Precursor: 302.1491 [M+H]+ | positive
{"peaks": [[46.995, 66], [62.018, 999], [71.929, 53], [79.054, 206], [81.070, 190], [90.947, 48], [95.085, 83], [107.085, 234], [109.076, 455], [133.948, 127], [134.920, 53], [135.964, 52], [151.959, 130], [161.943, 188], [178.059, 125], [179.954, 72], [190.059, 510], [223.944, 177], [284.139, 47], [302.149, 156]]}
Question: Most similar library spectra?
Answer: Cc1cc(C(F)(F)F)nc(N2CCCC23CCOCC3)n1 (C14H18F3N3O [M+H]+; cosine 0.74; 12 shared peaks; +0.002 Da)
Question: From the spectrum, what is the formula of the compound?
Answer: C16H19N3O3
Question: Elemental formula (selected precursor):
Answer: C16H20N3O3+
Question: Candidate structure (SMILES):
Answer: Cc1cn(C)nc1CN1CCOc2c(cccc2C(=O)O)C1
Question: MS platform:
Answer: Orbitrap ID-X
Question: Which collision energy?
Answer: NCE 30%
